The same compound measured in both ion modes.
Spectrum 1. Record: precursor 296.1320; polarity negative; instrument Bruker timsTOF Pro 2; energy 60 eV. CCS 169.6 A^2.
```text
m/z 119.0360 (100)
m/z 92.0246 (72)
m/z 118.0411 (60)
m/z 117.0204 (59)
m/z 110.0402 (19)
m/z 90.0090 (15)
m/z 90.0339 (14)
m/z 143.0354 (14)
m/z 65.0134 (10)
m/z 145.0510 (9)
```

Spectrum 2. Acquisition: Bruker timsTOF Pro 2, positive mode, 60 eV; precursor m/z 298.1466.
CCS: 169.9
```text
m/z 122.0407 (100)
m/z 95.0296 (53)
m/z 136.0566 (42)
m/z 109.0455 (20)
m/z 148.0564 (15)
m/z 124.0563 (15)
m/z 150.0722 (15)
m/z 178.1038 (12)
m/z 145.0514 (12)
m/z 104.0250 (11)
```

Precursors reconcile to 297.1393 from 296.1320 as [M-H]-; 297.1393 from 298.1466 as [M+H]+.
So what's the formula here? C16H16FN5
What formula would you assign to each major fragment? from the [M-H]- precursor, 119.0360 C5H3N4-, 118.0411 C6H4N3-, 117.0204 C5HN4-, 110.0402 C6H5FN-, 92.0246 C4H2N3-
Inferred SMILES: N#Cc1cnc(NC2CCCN(c3ccccc3F)C2)cn1
